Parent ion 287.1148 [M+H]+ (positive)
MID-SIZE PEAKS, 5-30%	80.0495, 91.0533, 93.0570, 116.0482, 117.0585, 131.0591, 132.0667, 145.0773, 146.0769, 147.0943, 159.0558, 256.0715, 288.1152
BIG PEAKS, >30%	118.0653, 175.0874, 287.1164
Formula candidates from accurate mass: C14H14N4O3 (+3.3 ppm), C10H20ClFN2O4 (-7.1 ppm), C11H20F2O4S (+8.7 ppm); 33 CHNOPSFCl formulas within 10 ppm
Candidate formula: C14H14N4O3
Interpreted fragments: 256.0715 C13H10N3O3+; 175.0874 C10H11N2O+; 159.0558 C9H7N2O+; 147.0943 C9H11N2+; 118.0653 C8H8N+; 117.0585 C8H7N+; 93.0570 C6H7N+; 80.0495 C5H6N+
Q: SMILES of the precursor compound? CN1C(=O)CC(NC(=O)c2ccon2)C1c1cccnc1
MS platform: Bruker timsTOF Pro 2
CE: 20/40/60 eV combined
Collision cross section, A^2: 193.6
